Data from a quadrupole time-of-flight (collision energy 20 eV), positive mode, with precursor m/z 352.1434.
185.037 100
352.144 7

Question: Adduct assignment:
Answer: [M+H]+
Question: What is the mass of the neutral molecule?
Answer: 351.1350
Question: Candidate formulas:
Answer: C17H22ClN3O3 (+3.3 ppm), C12H22ClF4N3O2 (+7.0 ppm), C15H21F4N3S (-8.9 ppm); 65 CHNOPSFCl formulas within 10 ppm
Question: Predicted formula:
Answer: C17H22ClN3O3
Question: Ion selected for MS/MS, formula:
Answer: C17H23ClN3O3+
Question: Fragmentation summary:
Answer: 185.037 C9H10ClO2+
Question: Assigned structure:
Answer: COc1cc(CNc2nnc(CC3CCCC3)o2)cc(Cl)c1OC
